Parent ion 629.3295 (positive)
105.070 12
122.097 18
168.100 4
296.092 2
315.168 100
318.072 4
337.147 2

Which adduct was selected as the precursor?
[2M+H]+
Determine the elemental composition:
C16H21F3N2O
What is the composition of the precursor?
C32H43F6N4O2+
Determine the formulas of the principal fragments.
315.168 C16H22F3N2O+, 168.100 C7H13F3N+, 122.097 C8H12N+, 105.070 C8H9+
Sum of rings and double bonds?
6
Which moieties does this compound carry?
urea; benzene ring; trifluoromethyl
Q: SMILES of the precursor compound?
O=C(NCCc1ccccc1)NC1CCCC(C(F)(F)F)C1
Identified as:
1-(2-phenylethyl)-3-[3-(trifluoromethyl)cyclohexyl]urea
MS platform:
Bruker timsTOF Pro 2
Which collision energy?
40 eV
Collision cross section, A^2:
245.1
